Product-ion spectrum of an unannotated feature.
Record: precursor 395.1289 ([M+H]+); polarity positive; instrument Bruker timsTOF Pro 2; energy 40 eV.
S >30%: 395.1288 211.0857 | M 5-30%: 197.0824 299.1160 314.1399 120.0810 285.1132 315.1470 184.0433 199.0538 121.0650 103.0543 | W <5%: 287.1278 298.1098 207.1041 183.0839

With [M+H]+ as the ion type, we get M = 395.1289 - 1.0073 = 394.1216.
How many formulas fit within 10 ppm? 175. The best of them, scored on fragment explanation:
C14H21F2N4O5P -0.4 ppm, 86%
C17H12F2N10 +0.4 ppm, 78%
C10H20FN10O2PS +0.8 ppm, 100%
C19H18N6O2S +1.1 ppm, 100%
C15H23FN2O7S +1.6 ppm, 98%
Tied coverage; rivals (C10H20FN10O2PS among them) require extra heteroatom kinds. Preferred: C19H18N6O2S, +1.1 ppm, RDBE 14.
The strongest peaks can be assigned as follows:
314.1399 C19H16N5+, loss of H3NO2S
299.1160 C18H13N5+, loss of CH6NO2S
285.1132 C18H13N4+, loss of CH6N2O2S
197.0824 C11H9N4+, loss of C8H10N2O2S
120.0810 C8H10N+, loss of C11H9N5O2S
Which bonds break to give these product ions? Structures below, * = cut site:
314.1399 *c1ccc(CNc2ccc3nnc(-c4ccccc4)n3n2)c(C)c1
299.1160 *c1ccc(CNc2ccc3nnc(-c4ccccc4)n3n2)c(*)c1
197.0824 *c1ccc2nnc(-c3ccccc3)n2n1
120.0810 *NCc1ccc(*)cc1C
Compound: Cc1cc(S(N)(=O)=O)ccc1CNc1ccc2nnc(-c3ccccc3)n2n1; Formula: C19H18N6O2S
